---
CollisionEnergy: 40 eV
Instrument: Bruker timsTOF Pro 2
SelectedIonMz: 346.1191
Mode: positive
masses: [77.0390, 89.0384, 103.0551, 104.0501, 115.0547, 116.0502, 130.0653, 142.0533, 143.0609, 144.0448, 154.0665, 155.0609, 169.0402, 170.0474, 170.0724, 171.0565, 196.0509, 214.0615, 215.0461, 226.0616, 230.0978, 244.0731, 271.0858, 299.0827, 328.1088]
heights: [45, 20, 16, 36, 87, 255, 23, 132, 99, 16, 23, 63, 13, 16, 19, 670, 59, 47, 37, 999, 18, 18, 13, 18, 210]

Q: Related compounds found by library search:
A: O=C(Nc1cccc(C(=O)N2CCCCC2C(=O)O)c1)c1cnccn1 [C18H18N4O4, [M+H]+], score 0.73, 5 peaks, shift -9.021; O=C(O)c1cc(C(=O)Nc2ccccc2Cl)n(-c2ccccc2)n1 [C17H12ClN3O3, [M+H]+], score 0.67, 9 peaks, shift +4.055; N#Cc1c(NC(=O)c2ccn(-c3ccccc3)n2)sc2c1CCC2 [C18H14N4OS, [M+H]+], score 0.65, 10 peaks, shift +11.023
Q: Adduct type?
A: [M+H]+
Q: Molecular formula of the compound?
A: C20H15N3O3
Q: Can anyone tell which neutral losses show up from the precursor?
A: H2O (water) to 328.1088
Q: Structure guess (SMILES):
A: C(C#Cc1ccccc1)NC(=O)c1cc(C(=O)O)nn1-c1ccccc1
